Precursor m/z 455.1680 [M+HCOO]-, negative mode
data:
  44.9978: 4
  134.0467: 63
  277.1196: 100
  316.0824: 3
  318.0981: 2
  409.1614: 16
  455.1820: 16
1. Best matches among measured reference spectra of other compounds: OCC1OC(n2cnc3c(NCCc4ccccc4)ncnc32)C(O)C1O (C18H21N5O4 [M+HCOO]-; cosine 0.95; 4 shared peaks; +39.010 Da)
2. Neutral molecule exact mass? 410.1703
3. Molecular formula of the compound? C20H22N6O4
4. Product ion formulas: 409.1614 C20H21N6O4-; 134.0467 C5H4N5-
5. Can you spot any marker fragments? 134.0467 = deprotonated adenine
6. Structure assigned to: A2AR-agonist-1
7. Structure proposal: OCC1OC(n2cnc3c(NCCc4c[nH]c5ccccc45)ncnc32)C(O)C1O
8. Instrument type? Orbitrap ID-X
9. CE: merged NCE 20/30/60
